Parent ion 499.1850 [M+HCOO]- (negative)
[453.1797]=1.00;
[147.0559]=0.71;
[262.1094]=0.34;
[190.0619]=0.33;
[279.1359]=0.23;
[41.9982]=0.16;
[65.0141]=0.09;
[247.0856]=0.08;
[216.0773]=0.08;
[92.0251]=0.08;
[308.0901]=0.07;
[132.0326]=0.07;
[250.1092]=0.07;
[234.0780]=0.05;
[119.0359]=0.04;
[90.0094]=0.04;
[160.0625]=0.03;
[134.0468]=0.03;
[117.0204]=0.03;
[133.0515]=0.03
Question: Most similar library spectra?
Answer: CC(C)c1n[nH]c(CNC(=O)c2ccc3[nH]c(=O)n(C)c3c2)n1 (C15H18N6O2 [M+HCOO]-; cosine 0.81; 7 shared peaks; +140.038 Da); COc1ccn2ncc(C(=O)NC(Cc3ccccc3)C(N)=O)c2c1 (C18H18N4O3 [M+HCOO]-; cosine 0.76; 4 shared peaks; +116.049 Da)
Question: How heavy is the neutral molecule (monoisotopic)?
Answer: 454.1866
Question: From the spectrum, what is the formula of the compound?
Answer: C24H22N8O2
Question: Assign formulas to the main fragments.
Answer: 453.1797 C24H21N8O2-; 279.1359 C15H15N6-; 262.1094 C15H12N5-; 250.1092 C14H12N5-; 216.0773 C11H10N3O2-; 190.0619 C9H8N3O2-; 147.0559 C8H7N2O-; 41.9982 CNO-
Question: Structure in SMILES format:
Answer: Cn1c(=O)[nH]c2ccc(C(=O)NCCC3CN(c4ncnc5[nH]ncc45)c4ccccc43)cc21
Question: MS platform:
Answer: Orbitrap ID-X, MSn scans merged into one pseudo-MS2
Question: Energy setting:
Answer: merged NCE 15/20/40/60
